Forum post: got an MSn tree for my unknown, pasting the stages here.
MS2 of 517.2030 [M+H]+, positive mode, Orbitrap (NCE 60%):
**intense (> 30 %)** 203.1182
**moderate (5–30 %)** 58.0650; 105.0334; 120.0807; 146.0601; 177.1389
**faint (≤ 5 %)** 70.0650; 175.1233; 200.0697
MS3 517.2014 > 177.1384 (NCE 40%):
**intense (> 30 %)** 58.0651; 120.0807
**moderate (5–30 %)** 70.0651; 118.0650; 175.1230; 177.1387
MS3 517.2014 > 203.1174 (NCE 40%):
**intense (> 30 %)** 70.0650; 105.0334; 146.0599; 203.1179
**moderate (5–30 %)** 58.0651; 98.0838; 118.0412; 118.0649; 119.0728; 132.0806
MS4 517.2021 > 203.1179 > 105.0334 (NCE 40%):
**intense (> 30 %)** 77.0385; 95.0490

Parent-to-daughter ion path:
C27H29N6O3S+ -(C16H12N4O3S)-> C11H17N2+
C27H29N6O3S+ -(C15H14N4O2S)-> C12H15N2O+ -(C5H10N2)-> C7H5O+
Formula	C27H28N6O3S
Name	bpr1j-097
Smiles	CN1CCN(c2ccc(C(=O)Nc3cc(-c4cccc(NS(=O)(=O)c5ccccc5)c4)[nH]n3)cc2)CC1
